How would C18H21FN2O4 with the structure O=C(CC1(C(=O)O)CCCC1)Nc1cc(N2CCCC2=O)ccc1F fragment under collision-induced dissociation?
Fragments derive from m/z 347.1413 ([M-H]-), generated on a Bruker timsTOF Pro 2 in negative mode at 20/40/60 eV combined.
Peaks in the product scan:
strong (>30%): 153.0557 193.0784
medium (5-30%): 109.0663 165.0832 175.0677 329.1320 347.1427
weak (<5%): 107.0513
